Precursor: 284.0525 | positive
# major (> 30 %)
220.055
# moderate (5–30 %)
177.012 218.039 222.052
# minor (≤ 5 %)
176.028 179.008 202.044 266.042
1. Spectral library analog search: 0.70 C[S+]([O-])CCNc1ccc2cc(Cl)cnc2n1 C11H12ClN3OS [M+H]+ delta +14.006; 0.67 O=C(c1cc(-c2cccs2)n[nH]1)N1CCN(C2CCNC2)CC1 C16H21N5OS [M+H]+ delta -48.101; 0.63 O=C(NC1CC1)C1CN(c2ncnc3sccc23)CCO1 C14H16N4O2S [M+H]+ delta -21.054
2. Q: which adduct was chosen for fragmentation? [M+H]+
3. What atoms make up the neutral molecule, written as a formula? C11H13N3O2S2
4. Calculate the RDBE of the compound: 7
5. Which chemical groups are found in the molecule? amide; thiophene; pyrazole
6. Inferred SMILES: CS(=O)CCNC(=O)c1cc(-c2cccs2)n[nH]1
7. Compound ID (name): N-(2-methanesulfinylethyl)-3-(thiophen-2-yl)-1H-pyrazole-5-carboxamide
8. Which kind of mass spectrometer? Bruker timsTOF Pro 2
9. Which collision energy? 20 eV
10. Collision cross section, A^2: 163.3
